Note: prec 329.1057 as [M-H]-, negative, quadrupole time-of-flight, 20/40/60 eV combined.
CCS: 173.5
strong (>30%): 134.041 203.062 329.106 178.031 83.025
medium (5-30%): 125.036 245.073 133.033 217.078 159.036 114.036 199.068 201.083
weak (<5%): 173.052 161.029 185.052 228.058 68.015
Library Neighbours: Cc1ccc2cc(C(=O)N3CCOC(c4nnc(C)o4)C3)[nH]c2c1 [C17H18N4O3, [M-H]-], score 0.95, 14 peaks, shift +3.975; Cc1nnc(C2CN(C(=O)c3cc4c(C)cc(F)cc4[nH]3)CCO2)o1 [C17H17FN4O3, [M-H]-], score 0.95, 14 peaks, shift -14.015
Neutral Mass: 330.1128
Candidate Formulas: C16H15FN4O3 (+0.5 ppm), C11H16ClFN8O (+3.1 ppm), C11H15F5N4O2 (+4.4 ppm); 65 CHNOPSFCl formulas within 10 ppm
Formula: C16H15FN4O3
Fragments: 245.073 C13H10FN2O2-, 203.062 C11H8FN2O-, 134.041 C8H5FN-, 125.036 C5H5N2O2-, 83.025 C3H3N2O-
Smiles: Cc1nnc(C2CN(C(=O)c3cc4c(F)cccc4[nH]3)CCO2)o1
Name: 4-fluoro-2-[2-(5-methyl-1,3,4-oxadiazol-2-yl)morpholine-4-carbonyl]-1H-indole
